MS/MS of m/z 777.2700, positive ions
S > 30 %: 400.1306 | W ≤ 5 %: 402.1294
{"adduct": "[2M+Na]+", "neutral_mass": "377.1409", "formula": "C18H23N3O4S", "rdbe": "9", "instrument": "Bruker timsTOF Pro 2", "collision_energy": "20 eV", "ccs": "277.7"}
